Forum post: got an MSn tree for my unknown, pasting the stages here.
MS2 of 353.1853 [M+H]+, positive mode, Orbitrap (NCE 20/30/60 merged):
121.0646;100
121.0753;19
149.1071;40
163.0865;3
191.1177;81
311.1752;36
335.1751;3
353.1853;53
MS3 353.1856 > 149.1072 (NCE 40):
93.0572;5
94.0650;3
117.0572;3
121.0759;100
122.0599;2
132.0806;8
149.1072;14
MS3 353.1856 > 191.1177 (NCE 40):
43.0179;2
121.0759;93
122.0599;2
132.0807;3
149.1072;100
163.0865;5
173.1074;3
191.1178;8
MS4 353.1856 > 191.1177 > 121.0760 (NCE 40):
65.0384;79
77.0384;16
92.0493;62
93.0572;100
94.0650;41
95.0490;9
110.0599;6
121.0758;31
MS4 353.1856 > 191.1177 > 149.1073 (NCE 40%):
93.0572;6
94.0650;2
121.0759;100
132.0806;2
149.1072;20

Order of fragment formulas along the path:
C21H25N2O3+ -(C12H12O3)-> C9H13N2+
C21H25N2O3+ -(C10H10O2)-> C11H15N2O+ -(C4H6O)-> C7H9N2+
C21H25N2O3+ -(C10H10O2)-> C11H15N2O+ -(C2H2O)-> C9H13N2+
Elemental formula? C21H24N2O3
Structure, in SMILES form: c1(OC)ccc(CCC(=O)Nc2ccc3c(c2)N(C(C)=O)CCC3)cc1
